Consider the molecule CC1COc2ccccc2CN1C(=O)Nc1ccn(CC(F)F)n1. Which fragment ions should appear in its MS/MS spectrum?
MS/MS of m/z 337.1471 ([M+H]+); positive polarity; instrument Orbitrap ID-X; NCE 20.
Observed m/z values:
{58.0649, 0.15} [C3H8N+] / {107.0489, 0.03} [C7H7O+] / {147.0803, 0.34} [C10H11O+] / {160.0681, 0.06} / {164.1069, 1.00} [C10H14NO+] / {174.0474, 0.05} [C6H6F2N3O+] / {182.1089, 0.06} / {190.0862, 0.63} [C11H12NO2+] / {231.1054, 0.96} [C9H13F2N4O+] / {337.1470, 0.38} [C16H19F2N4O2+]
